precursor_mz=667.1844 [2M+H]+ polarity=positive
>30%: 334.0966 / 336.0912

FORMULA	C16H16ClN3O3
INSTRUMENT	Bruker timsTOF Pro 2
COLLISION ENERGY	20 eV
CCS	253.2
